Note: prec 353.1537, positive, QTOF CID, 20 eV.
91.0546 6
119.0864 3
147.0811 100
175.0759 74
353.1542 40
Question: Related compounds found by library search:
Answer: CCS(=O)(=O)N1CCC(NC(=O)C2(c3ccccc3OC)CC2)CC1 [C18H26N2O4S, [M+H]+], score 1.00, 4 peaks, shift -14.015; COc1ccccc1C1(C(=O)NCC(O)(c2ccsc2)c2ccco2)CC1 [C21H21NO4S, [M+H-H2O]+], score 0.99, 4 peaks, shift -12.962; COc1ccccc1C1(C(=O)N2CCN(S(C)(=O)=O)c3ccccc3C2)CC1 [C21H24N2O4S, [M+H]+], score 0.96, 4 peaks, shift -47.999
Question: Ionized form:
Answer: [M+H]+
Question: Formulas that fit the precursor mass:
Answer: C17H24N2O4S (+2.1 ppm), C11H25N6O3PS (+5.0 ppm), C9H23ClF2N6O4 (+7.6 ppm); 69 CHNOPSFCl formulas within 10 ppm
Question: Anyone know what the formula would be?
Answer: C17H24N2O4S
Question: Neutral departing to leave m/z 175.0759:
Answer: C6H14N2O2S
Question: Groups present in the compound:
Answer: amide, methoxy, sulfonamide, benzene ring, piperidine
Question: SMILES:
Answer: COc1ccccc1C1(C(=O)NC2CCN(S(C)(=O)=O)CC2)CC1
